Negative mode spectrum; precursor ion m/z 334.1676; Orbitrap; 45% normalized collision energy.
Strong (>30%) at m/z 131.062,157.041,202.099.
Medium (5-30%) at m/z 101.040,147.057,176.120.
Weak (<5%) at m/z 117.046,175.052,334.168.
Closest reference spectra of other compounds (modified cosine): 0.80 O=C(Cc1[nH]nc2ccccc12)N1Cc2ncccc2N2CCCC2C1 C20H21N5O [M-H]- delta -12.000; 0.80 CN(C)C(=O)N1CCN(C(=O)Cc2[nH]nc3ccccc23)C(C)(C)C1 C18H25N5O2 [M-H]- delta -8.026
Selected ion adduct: [M-H]-
State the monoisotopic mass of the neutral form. 335.1746
Candidate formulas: C13H26ClF4N3 (-0.8 ppm), C19H21N5O (+0.8 ppm), C16H30FNOS2 (-1.2 ppm), C11H25N7O3S (+2.7 ppm), C18H25NO5 (+4.8 ppm); 14 CHNOPSFCl formulas within 5 ppm
Empirical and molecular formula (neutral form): C19H21N5O
What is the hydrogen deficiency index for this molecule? 12
Assigned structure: O=C(Cc1[nH]nc2ccccc12)Nc1cc(C2CC3CCC2C3)[nH]n1
